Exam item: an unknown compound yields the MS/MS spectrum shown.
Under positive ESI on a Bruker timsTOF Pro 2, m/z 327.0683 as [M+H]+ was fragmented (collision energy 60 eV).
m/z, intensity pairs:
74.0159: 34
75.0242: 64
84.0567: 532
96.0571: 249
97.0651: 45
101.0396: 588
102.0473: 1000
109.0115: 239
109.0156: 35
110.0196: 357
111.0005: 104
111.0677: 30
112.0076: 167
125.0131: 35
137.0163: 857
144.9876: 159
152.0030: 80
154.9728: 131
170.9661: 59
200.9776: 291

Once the [M+H]+ adduct is accounted for, M = 327.0683 - 1.0073 = 326.0610 Da.
Accurate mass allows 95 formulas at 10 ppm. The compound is C13H15ClN4O2S (+1.8 ppm, 8 rings plus double bonds).
Main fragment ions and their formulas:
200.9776 C8H6ClO2S+, loss of C5H10N4
110.0196 C6H6S+, loss of C7H10ClN4O2
109.0115 C6H5S+, loss of C7H11ClN4O2
102.0473 C8H6+, loss of C5H10ClN4O2S
101.0396 C8H5+, loss of C5H11ClN4O2S
96.0571 C4H6N3+, loss of C9H10ClNO2S
84.0567 C3H6N3+, loss of C10H10ClNO2S
Fragment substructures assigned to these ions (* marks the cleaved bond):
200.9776 *C1CS(=O)(=O)c2ccc(Cl)cc21
96.0571 *Cc1cnnn1C
84.0567 *c1cnnn1C
In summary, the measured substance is CN(Cc1cnnn1C)C1CS(=O)(=O)c2ccc(Cl)cc21, of composition C13H15ClN4O2S.
